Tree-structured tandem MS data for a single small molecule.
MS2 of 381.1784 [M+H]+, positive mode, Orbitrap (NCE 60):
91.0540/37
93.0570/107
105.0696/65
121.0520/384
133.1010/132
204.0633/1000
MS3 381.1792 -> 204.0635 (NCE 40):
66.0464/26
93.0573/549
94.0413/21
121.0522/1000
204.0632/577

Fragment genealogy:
C20H24F3N2O2+ -(C11H15NO)-> C9H9F3NO+
formula: C20H23F3N2O2
smiles: c1cc(CC(=O)NC(C)c2ccc(OCC(F)(F)F)cn2)ccc1C(C)C
